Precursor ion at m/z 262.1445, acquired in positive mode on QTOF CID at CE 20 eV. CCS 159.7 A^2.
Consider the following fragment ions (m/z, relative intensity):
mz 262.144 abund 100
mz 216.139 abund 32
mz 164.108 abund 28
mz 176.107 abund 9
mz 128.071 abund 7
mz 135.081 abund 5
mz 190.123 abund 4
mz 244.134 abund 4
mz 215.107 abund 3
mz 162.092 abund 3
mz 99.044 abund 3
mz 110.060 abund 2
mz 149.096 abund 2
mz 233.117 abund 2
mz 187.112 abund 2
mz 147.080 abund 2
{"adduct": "[M+H]+", "neutral_mass": "261.1365", "precursor_ion": "C15H20NO3+", "fragments": "216.139 C14H18NO+, 176.107 C11H14NO+, 164.108 C10H14NO+", "neutral_losses": "CH2O2 (formic acid (or H2O + CO)) to 216.139", "formula": "C15H19NO3", "rdbe": "7", "groups": "carboxylic acid; methoxy; tertiary amine; benzene ring", "smiles": "COc1cccc2c1CCN(C(C(=O)O)C1CC1)C2", "name": "2-cyclopropyl-2-(5-methoxy-1,2,3,4-tetrahydroisoquinolin-2-yl)acetic acid"}
